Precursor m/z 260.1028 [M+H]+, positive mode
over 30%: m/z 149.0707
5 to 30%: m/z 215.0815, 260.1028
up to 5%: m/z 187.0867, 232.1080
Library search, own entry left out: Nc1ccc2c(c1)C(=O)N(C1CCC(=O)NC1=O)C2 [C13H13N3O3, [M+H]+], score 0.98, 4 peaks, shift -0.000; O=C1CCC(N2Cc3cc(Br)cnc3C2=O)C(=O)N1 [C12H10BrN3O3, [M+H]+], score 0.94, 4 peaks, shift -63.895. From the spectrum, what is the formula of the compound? C13H13N3O3. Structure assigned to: Lenalidomide. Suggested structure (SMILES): Nc1cccc2c1CN(C1CCC(=O)NC1=O)C2=O. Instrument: Orbitrap ID-X. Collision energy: NCE 15.
